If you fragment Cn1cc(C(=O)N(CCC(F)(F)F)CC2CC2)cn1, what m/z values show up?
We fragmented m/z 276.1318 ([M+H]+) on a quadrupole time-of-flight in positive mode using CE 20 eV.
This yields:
276.1328 100 C12H17F3N3O+, 109.0404 83 C5H5N2O+, 222.0858 42 C8H11F3N3O+, 204.0752 5 C8H9F3N3+
Collision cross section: 156.7
